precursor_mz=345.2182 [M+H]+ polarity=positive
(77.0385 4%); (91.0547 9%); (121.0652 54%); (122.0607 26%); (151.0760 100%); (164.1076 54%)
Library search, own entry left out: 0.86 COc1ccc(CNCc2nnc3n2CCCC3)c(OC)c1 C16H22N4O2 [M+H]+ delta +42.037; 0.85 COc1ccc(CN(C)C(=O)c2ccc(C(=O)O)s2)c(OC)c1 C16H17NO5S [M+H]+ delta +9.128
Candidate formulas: C18H33O4P (-2.1 ppm), C20H28N2O3 (+2.7 ppm), C20H31ClF2 (+7.8 ppm); 27 CHNOPSFCl formulas within 10 ppm
Molecular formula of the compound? C20H28N2O3
Write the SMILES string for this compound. c1(C)c(C(=O)N(C)Cc2ccc(OC)cc2OC)cc(C)n1C(C)C
MS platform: Bruker timsTOF Pro 2
Collision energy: 40 eV
Collision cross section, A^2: 187.8
